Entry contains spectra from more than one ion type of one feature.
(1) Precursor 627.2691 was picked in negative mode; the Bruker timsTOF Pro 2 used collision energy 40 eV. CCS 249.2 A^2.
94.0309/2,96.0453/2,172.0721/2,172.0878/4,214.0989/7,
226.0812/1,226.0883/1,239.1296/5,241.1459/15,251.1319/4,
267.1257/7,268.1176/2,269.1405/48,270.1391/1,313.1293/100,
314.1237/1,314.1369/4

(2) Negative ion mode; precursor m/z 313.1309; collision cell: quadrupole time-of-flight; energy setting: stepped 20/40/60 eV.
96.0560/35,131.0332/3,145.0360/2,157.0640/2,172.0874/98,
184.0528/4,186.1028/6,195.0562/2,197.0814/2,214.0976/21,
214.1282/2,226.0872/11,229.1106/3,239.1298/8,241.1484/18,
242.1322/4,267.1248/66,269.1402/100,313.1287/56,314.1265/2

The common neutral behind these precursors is 314.1382 from 627.2691 as [2M-H]-, 314.1382 from 313.1309 as [M-H]-.
1. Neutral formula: C16H18N4O3
2. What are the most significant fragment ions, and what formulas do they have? from the [M-H]- precursor, 269.1402 C15H17N4O-; 267.1248 C15H15N4O-; 214.0976 C12H12N3O-; 172.0874 C10H10N3-; 96.0560 C4H6N3-
3. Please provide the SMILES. Cc1nc(C)n(-c2ccc(C(=O)N(CC(=O)O)C3CC3)cc2)n1
4. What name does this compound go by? 2-{N-cyclopropyl-1-[4-(3,5-dimethyl-1H-1,2,4-triazol-1-yl)phenyl]formamido}acetic acid
